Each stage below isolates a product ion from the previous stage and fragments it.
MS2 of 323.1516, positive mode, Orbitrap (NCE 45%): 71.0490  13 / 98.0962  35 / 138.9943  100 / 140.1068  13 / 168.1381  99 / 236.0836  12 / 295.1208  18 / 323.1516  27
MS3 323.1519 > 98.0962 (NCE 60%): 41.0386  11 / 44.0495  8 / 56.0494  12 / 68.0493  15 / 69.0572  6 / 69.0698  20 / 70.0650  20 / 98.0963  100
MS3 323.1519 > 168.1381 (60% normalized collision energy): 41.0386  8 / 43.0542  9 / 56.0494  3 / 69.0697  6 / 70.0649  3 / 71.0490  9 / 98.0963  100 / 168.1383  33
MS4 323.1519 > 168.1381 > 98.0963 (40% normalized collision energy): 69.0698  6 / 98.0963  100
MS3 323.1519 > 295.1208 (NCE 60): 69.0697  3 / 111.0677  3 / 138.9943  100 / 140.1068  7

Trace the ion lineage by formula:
C17H24ClN2O2+ -(C11H12ClNO2)-> C6H12N+
C17H24ClN2O2+ -(C7H6ClNO)-> C10H18NO+ -(C4H6O)-> C6H12N+
C17H24ClN2O2+ -(C2H4)-> C15H20ClN2O2+
adduct: [M+H]+
formula: C17H23ClN2O2
smiles: O=C(NCC1CCN(C2CCOC2)CC1)c1ccccc1Cl
